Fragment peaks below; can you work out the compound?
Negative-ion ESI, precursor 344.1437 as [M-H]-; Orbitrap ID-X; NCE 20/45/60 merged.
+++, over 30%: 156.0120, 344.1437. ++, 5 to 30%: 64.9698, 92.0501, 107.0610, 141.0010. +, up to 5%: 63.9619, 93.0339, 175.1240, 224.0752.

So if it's [M-H]-, the molecule itself is 344.1437 + 1.0073 = 345.1510 Da.
At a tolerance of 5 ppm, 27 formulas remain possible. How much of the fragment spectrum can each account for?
C18H23N3O2S -0.4 ppm, 99%
C9H25FN7O2PS -0.7 ppm, 100%
C15H24FN3O3S -3.7 ppm, 100%
Equal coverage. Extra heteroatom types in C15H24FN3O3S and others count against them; C18H23N3O2S stands (-0.4 ppm, RDBE 9).
Explained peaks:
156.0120 C6H6NO2S-, loss of C12H16N2
141.0010 C6H5O2S-, loss of C12H17N3
107.0610 C6H7N2-, loss of C12H15NO2S
92.0501 C6H6N-, loss of C12H16N2O2S
64.9698 HO2S-, loss of C18H21N3
63.9619 O2S-, loss of C18H22N3
Which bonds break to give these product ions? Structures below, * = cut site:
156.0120 *NS(=O)(=O)c1ccccc1
141.0010 *S(=O)(=O)c1ccccc1
107.0610 *N(*)c1ccnc(C)c1
92.0501 *c1ccnc(C)c1
This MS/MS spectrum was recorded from Cc1cc(N2CCC(CNS(=O)(=O)c3ccccc3)CC2)ccn1, which has the formula C18H23N3O2S.
